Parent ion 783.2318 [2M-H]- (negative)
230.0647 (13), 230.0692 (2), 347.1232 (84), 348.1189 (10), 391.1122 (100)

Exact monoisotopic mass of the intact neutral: 392.1195
Candidate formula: C22H20N2O3S
Structural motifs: carboxylic acid, amide, benzene ring, thiazole
Resolved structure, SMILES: O=C(O)C1CN(C(=O)Cc2csc(Cc3ccccc3)n2)Cc2ccccc21
Which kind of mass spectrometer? Bruker timsTOF Pro 2
Collision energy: 20 eV
Collision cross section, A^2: 270.1
